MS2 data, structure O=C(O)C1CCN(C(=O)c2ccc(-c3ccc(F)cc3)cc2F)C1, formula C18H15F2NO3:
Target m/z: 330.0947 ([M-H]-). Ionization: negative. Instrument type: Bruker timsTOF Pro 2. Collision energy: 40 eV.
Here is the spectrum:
Mid-size peaks: 119.0294 | Big peaks: 169.0453	189.0521
